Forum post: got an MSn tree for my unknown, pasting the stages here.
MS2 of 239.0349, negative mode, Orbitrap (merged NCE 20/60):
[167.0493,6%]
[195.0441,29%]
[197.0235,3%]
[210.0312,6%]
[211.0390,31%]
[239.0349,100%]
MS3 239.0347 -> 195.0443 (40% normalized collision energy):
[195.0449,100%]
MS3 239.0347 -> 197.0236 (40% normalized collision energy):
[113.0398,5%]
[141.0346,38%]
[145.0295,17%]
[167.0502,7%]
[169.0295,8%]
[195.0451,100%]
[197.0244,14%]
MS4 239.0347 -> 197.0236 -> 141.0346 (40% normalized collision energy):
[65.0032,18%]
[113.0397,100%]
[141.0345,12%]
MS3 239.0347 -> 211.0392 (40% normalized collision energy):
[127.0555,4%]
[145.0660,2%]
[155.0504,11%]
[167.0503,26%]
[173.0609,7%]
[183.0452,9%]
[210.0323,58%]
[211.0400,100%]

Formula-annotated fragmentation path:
C14H7O4- -(CO2)-> C13H7O2-
C14H7O4- -(C2H2O)-> C12H5O3- -(C2O2)-> C10H5O-
C14H7O4- -(CO)-> C13H7O3-
What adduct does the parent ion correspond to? [M-H]-. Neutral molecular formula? C14H8O4. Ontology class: Benzenoids / Anthracenes. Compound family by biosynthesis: Polyketides / Polycyclic aromatic polyketides. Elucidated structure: O=C1c2ccccc2C(=O)c2c(O)cc(O)cc21. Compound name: Xanthopurpurin.
